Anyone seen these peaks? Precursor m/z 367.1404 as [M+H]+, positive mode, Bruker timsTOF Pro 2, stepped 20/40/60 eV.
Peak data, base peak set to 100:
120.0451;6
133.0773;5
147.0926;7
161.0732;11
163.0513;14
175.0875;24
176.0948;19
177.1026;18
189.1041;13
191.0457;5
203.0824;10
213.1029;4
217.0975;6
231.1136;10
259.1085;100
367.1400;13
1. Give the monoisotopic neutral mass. 366.1328
2. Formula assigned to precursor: C19H19N4O4+
3. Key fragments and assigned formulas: 231.1136 C13H15N2O2+; 203.0824 C11H11N2O2+; 189.1041 C11H13N2O+; 177.1026 C10H13N2O+; 176.0948 C10H12N2O+; 175.0875 C10H11N2O+; 163.0513 C8H7N2O2+; 161.0732 C9H9N2O+
4. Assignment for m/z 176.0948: C10H12N2O+
5. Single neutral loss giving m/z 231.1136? C6H4N2O2
6. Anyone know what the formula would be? C19H18N4O4
7. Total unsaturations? 13
8. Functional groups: amide, lactam, benzene ring, furan
9. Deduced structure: CN1C(=O)CCc2cc(NC(=O)CCc3nc(-c4ccco4)no3)ccc21
